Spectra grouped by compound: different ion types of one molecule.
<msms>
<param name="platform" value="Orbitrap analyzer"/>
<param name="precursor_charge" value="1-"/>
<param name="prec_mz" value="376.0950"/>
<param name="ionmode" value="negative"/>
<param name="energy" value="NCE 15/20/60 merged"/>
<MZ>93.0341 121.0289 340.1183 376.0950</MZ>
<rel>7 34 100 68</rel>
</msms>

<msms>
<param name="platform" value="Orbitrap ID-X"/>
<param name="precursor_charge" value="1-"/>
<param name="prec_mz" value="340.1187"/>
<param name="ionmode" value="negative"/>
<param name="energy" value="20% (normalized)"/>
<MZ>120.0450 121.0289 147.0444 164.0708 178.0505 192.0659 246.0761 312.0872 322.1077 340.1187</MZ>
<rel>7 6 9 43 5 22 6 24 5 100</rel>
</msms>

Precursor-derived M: 341.1256 from 376.0950 as [M+Cl]-, 341.1260 from 340.1187 as [M-H]-.
- Give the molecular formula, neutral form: C19H19NO5
- Note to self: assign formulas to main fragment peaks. from the [M-H]- precursor, 312.0872 C17H14NO5-, 192.0659 C10H10NO3-, 164.0708 C9H10NO2-, 147.0444 C9H7O2-, 120.0450 C7H6NO-
- SMILES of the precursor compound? COC(=O)c1ccc(C(=O)NCC2(O)CCOc3ccccc32)cc1
